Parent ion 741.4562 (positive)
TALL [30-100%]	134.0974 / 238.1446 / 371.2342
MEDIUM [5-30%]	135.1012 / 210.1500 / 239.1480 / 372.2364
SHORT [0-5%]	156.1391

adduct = [2M+H]+
formula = C22H30N2O3
smiles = Cc1cccc(N2CC(C(=O)N3CCC(C4CCOC4)CC3)CC2=O)c1C
name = 1-(2,3-dimethylphenyl)-4-[4-(oxolan-3-yl)piperidine-1-carbonyl]pyrrolidin-2-one
instrument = Bruker timsTOF Pro 2
collision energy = 60 eV
ccs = 278.7
